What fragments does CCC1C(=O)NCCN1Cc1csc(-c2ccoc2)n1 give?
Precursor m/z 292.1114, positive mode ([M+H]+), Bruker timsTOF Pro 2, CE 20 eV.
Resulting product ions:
m=264.117 h=100
m=164.017 h=80
m=207.059 h=15
m=292.112 h=12
m=113.108 h=6
m=221.075 h=4
m=128.095 h=4
m=152.017 h=3
Ion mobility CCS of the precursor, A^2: 167.5
